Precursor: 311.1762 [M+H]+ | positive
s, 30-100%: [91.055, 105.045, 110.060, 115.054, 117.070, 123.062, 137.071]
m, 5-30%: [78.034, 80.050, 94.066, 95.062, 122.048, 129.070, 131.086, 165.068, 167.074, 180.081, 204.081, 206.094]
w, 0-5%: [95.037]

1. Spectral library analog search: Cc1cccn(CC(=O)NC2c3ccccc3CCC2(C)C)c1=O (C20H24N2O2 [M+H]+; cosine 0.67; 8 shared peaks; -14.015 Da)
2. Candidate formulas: C14H25F3N2S (-0.4 ppm), C16H23FN2O3 (-1.1 ppm), C19H22N2O2 (+2.6 ppm), C9H20F2N8O2 (+3.9 ppm), C16H26ClF3 (+4.5 ppm); 25 CHNOPSFCl formulas within 10 ppm
3. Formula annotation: C19H22N2O2
4. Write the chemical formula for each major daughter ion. 137.071 C7H9N2O+; 117.070 C9H9+; 115.054 C9H7+; 110.060 C6H8NO+; 91.055 C7H7+
5. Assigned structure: N(Cc1ccnc(OC)c1)C(=O)C1(Cc2ccccc2)CCC1
6. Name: 1-benzyl-N-[(2-methoxypyridin-4-yl)methyl]cyclobutane-1-carboxamide
7. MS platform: Bruker timsTOF Pro 2
8. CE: 60 eV
9. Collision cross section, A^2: 173.6
